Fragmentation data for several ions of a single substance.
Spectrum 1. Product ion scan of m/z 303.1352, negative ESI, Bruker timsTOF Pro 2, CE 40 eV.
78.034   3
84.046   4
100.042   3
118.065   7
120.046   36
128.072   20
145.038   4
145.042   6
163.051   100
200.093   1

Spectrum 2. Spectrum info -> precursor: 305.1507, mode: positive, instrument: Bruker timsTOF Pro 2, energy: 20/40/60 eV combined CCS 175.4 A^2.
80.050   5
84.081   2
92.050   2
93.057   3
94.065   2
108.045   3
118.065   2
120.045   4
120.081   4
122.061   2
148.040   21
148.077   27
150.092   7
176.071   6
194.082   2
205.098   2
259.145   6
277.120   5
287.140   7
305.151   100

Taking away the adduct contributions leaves 304.1425 from 303.1352 as [M-H]-, 304.1434 from 305.1507 as [M+H]+.
{"formula": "C16H20N2O4", "fragments": "from the [M+H]+ precursor, 287.140 C16H19N2O3+; 259.145 C15H19N2O2+; 150.092 C9H12NO+; 148.077 C9H10NO+; 148.040 C8H6NO2+", "smiles": "O=C(NCC1(C(=O)O)CCC1)C1CCOC1c1ccncc1", "name": "rac-1-({[(2R,3R)-2-(pyridin-4-yl)oxolan-3-yl]formamido}methyl)cyclobutane-1-carboxylic acid"}
